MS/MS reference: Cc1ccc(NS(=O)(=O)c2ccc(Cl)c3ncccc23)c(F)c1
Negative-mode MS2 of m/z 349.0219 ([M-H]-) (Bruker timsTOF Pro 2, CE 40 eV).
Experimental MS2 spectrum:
30-100% at m/z 265.0542	124.0570	285.0604.
5-30% at m/z 178.0070	283.0452	123.0496	349.0220	229.0773	103.0430.
0-5% at m/z 162.0119	142.0296	264.0464.
Collision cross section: 174.4
